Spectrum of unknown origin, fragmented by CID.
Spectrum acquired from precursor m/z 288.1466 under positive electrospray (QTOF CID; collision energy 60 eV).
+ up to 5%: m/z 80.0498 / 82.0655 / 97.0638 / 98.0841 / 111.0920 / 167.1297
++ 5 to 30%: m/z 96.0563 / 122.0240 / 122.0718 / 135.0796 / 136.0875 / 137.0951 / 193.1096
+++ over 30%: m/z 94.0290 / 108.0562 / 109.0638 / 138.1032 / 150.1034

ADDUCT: [M+H]+
FORMULA: C14H17N5O2
SMILES: O=C(NCCc1nnc2n1CCCC2)c1ncccc1O
NAME: 3-hydroxy-N-(2-{5H,6H,7H,8H-[1,2,4]triazolo[4,3-a]pyridin-3-yl}ethyl)pyridine-2-carboxamide
